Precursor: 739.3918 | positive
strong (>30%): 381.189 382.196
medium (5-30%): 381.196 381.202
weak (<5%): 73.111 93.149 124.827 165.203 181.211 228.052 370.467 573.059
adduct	[2M+Na]+
neutral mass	358.2005
formula	C19H26N4O3
smiles	NC(=O)c1ccc(C(=O)N2CCC(NC(=O)C3CCCCC3)CC2)cn1
instrument	Bruker timsTOF Pro 2
collision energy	20/40/60 eV combined
ccs	218.6
